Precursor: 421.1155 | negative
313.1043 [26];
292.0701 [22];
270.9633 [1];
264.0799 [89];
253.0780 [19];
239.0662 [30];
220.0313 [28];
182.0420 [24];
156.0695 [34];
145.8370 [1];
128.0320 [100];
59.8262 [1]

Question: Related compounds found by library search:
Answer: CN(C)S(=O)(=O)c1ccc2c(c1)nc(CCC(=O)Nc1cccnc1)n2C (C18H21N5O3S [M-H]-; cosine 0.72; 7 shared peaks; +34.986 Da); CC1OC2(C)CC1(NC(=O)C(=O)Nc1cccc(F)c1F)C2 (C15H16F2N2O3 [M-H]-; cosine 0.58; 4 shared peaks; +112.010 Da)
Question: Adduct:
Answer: [M-H]-
Question: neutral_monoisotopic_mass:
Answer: 422.1224
Question: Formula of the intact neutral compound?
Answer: C19H20F2N4O3S
Question: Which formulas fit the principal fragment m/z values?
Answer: 182.0420 C9H6F2NO-; 128.0320 C6H4F2N-
Question: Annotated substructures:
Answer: amide; sulfonamide; benzene ring; imidazole; aryl fluoride
Question: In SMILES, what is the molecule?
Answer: CN(C)S(=O)(=O)c1ccc2c(c1)nc(CCC(=O)Nc1ccc(F)c(F)c1)n2C
Question: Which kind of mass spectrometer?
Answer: Bruker timsTOF Pro 2
Question: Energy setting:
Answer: 40 eV
Question: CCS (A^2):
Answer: 210.8
